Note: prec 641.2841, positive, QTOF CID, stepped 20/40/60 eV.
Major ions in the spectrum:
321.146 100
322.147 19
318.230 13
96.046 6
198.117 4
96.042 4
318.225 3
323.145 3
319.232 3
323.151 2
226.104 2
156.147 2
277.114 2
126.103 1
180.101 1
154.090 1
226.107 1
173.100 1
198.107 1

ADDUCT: [2M+H]+
NEUTRAL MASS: 320.1372
PRECURSOR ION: C32H41N4O10+
FRAGMENTS: 321.146 C16H21N2O5+, 198.117 C13H14N2+, 96.046 C5H6NO+
FORMULA: C16H20N2O5
RDBE: 8
GROUPS: carboxylic acid; amide; pyridine; pyrrolidine
SMILES: CC(Oc1cccnc1)C(=O)N1CC2COCCC2(C(=O)O)C1
